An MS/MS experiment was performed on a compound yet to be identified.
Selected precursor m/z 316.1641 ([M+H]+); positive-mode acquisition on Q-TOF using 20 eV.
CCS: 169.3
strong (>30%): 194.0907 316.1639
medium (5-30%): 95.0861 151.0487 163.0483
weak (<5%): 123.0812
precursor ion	C15H21F3N3O+
fragments	194.0907 C7H11F3N3+; 163.0483 C6H6F3N2+; 95.0861 C7H11+
formula	C15H20F3N3O
smiles	CN(Cc1nccn1CC(F)(F)F)C(=O)C1CC2CCC1C2
